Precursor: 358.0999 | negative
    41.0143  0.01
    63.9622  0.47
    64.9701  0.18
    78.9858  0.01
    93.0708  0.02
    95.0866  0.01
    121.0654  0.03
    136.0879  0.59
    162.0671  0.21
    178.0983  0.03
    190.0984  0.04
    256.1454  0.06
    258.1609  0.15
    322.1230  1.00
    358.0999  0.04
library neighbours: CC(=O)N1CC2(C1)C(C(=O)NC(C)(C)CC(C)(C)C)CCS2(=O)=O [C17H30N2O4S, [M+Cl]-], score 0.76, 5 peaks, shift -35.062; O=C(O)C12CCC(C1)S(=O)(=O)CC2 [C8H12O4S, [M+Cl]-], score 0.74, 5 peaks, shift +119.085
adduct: [M+Cl]-
formula: C15H21N3O3S
precursor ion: C15H21ClN3O3S-
smiles: Cc1c(NC(=O)C2CC23CCS(=O)(=O)CC3)n[nH]c1C1CC1
instrument: Orbitrap ID-X, MSn scans merged into one pseudo-MS2
collision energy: NCE 15/20/40/60 merged
